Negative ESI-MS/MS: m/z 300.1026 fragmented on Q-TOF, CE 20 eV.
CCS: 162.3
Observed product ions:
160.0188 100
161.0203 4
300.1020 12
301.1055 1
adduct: [M-H]-
neutral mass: 301.1096
formula: C12H19N3O4S
rdbe: 5
name: 2-[1-(1-methyl-1H-pyrazole-5-sulfonamido)cyclohexyl]acetic acid
smiles: Cn1nccc1S(=O)(=O)NC1(CC(=O)O)CCCCC1
